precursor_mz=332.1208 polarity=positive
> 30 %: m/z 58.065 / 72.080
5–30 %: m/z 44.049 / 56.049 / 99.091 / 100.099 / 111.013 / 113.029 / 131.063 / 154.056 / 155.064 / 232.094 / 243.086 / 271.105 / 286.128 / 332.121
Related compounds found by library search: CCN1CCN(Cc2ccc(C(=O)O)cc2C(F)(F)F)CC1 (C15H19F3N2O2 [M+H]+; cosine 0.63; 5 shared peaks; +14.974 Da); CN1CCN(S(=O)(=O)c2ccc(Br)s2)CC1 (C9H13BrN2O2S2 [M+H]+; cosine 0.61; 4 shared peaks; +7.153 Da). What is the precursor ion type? [M+H]+. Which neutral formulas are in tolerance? C9H17ClF3N7O (0.0 ppm), C12H21N5O2S2 (-0.4 ppm), C10H15F2N9S (-1.2 ppm), C14H16F3N3O3 (-2.6 ppm); 31 CHNOPSFCl formulas within 5 ppm. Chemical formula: C12H21N5O2S2. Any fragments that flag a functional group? 58.065 = dimethyliminium. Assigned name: Axid Ar. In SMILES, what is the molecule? n1c(CSCCNC(=C[N+](=O)[O-])NC)csc1CN(C)C. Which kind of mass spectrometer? Orbitrap ID-X. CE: NCE 20/30/60 merged.
